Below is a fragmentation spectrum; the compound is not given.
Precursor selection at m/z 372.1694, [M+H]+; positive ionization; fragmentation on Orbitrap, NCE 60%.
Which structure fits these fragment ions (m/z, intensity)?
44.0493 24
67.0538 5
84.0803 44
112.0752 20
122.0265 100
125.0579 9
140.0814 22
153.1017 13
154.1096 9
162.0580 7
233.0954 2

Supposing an [M+H]+ ion, M works out to 372.1694 - 1.0073 = 371.1621 Da.
Accurate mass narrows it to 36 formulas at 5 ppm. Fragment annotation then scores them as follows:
C10H26ClN9O2S +0.7 ppm, 100%
C15H25N5O4S -1.6 ppm, 100%
C12H26FN5O5S -4.7 ppm, 100%
C13H24F3N5O2S +5.0 ppm, 99%
Parsimony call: C15H25N5O4S (-1.6 ppm, RDBE 6) beats C10H26ClN9O2S, which covers the fragments equally but needs more heteroatom kinds.
Given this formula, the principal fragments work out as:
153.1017 C8H13N2O+, loss of C7H13N3O3S
140.0814 C6H10N3O+, loss of C9H16N2O3S
125.0579 C5H7N3O+, loss of C10H19N2O3S
122.0265 C3H8NO2S+, loss of C12H18N4O2
112.0752 C6H10NO+, loss of C9H16N4O3S
84.0803 C5H10N+, loss of C10H16N4O4S; tetrahydropyridinium (piperidine type)
44.0493 C2H6N+, loss of C13H20N4O4S
Substructures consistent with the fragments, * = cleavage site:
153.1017 *C1CCCN(C(=O)CN(*)C)C1
140.0814 *Oc1nccnc1N(C)C
122.0265 *CN(C)S(C)(=O)=O
112.0752 *C(=O)N1CCCC(*)C1
Note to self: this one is c1cnc(OC2CCCN(C(=O)CN(C)S(C)(=O)=O)C2)c(N(C)C)n1, C15H25N5O4S.
